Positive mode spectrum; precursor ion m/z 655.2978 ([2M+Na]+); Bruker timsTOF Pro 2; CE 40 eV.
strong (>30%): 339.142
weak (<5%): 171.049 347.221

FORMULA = C16H20N4O3
FRAGMENTS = 339.142 C16H20N4NaO3+
SMILES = c1nncn1-c1ccc(C(=O)N2CC(OC)CC2COC)cc1
